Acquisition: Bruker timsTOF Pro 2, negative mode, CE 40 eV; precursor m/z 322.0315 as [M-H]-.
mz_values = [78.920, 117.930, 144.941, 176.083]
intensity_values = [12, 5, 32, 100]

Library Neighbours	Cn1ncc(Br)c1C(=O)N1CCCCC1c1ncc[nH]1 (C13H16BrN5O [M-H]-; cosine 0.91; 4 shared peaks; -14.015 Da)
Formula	C12H14BrN5O
Fragments	176.083 C9H10N3O-; 144.941 C3H2BrN2-; 78.920 Br-
Smiles	O=C(Nc1cc(C2CCCC2)[nH]n1)c1[nH]ncc1Br
